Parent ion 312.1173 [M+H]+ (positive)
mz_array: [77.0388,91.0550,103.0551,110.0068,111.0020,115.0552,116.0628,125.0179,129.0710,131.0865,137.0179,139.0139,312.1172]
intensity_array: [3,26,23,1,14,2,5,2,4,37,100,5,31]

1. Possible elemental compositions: C17H17N3OS (+2.5 ppm), C13H17N3O6 (-5.5 ppm), C9H16ClF2N7O (+8.8 ppm); 40 CHNOPSFCl formulas within 10 ppm
2. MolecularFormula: C17H17N3OS
3. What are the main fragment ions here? 137.0179 C6H5N2S+; 131.0865 C10H11+; 129.0710 C10H9+; 116.0628 C9H8+; 103.0551 C8H7+; 91.0550 C7H7+; 77.0388 C6H5+
4. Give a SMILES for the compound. O=C(NCc1cn2ccsc2n1)C1(c2ccccc2)CCC1
5. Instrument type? Bruker timsTOF Pro 2
6. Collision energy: 20/40/60 eV combined
7. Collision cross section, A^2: 175.3
